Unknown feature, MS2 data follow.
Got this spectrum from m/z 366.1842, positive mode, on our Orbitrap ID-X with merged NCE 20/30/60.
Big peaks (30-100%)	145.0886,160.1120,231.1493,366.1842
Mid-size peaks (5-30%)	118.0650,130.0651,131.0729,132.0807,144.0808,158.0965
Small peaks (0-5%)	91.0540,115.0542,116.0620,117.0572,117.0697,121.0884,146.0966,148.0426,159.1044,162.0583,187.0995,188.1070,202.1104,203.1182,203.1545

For [M+H]+ the neutral molecule weighs 366.1842 - 1.0073 = 365.1769.
5 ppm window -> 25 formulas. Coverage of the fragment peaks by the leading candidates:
C18H27N3O3S -1.1 ppm, 100%
C16H21F2N7O -1.8 ppm, 100%
C12H28N7O2PS +1.8 ppm, 87%
C18H25ClFN5 -3.6 ppm, 99%
Fragment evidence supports C18H27N3O3S and C16H21F2N7O equally; accepted formula C18H27N3O3S at -1.1 ppm with RDBE 7.
Assigned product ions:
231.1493 C14H19N2O+, loss of C4H9NO2S
160.1120 C11H14N+, loss of C7H14N2O3S
145.0886 C10H11N+, loss of C8H17N2O3S
144.0808 C10H10N+, loss of C8H18N2O3S
132.0807 C9H10N+, loss of C9H18N2O3S
Pieces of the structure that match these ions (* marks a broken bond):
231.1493 *CCNC(=O)C1(c2ccc(N(C)C)cc2)CC1
160.1120 *C1(c2ccc(N(C)C)cc2)CC1
This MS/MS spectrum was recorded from CN(C)c1ccc(C2(C(=O)NCCN3CCS(=O)(=O)CC3)CC2)cc1, which has the formula C18H27N3O3S.
